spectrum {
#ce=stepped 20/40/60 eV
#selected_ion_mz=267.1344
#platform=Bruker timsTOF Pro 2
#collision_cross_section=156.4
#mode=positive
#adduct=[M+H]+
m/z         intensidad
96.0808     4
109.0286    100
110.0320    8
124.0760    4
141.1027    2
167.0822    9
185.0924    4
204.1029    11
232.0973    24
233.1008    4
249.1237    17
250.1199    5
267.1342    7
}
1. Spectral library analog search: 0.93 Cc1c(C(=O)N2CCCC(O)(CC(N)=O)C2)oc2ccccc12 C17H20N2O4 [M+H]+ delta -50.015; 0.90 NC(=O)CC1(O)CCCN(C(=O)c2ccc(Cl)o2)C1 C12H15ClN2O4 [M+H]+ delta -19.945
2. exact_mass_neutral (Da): 266.1267
3. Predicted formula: C13H18N2O4
4. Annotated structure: Cc1ccc(C(=O)N2CCCC(O)(CC(N)=O)C2)o1
